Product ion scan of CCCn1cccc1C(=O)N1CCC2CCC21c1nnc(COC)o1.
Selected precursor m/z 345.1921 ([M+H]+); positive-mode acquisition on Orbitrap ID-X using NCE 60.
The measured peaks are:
43.0542;8% <C3H7+>
84.0807;7%
94.0284;94% <C5H4NO+>
136.0754;100% <C8H10NO+>
